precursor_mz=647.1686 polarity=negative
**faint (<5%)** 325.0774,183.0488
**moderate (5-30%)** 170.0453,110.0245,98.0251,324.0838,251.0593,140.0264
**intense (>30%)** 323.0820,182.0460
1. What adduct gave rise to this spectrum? [2M-H]-
2. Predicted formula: C15H17ClN2O4
3. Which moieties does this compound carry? carboxylic acid; amide; lactam; benzene ring; aryl chloride
4. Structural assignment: Cc1ccc(Cl)cc1N1CC(C(=O)NCCC(=O)O)CC1=O
5. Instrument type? Bruker timsTOF Pro 2
6. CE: 40 eV
7. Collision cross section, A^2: 236.5
